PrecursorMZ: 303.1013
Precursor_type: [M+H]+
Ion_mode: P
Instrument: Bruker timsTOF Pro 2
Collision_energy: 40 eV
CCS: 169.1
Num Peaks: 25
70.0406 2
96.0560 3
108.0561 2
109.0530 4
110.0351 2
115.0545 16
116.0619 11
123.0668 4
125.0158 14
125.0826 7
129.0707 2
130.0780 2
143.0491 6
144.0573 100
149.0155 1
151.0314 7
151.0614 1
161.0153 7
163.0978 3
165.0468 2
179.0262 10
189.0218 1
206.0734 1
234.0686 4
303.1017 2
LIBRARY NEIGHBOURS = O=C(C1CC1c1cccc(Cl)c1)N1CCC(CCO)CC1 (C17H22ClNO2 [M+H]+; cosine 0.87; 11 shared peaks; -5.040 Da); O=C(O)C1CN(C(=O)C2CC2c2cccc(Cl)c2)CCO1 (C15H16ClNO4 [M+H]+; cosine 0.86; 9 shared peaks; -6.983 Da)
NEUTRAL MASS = 302.0934
FORMULA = C15H15ClN4O
DIAGNOSTIC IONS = 125.0158 = chlorobenzyl
RDBE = 10
SMILES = O=C(C1CC1c1ccccc1Cl)N1CCn2ncnc2C1
NAME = 7-[2-(2-chlorophenyl)cyclopropanecarbonyl]-5H,6H,7H,8H-[1,2,4]triazolo[1,5-a]pyrazine
